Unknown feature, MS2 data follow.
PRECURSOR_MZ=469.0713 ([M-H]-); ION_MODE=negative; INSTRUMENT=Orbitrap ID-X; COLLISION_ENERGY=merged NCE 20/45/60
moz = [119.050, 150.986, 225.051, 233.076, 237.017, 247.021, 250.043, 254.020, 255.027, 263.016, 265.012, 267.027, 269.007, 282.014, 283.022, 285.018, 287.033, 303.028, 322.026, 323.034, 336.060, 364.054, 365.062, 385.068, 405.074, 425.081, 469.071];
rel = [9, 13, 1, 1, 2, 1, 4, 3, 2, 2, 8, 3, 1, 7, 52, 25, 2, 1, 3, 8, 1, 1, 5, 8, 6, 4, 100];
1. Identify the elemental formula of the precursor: C25H16F3O4S-
2. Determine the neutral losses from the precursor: CO2 (carbon dioxide) to 425.081
3. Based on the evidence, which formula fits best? C25H17F3O4S
4. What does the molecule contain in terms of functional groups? carboxylic acid, phenol, benzene ring, thiophene, aryl fluoride
5. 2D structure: CC(F)(F)c1cc(F)ccc1-c1sc2cc(O)ccc2c1Oc1ccc(C=CC(=O)O)cc1
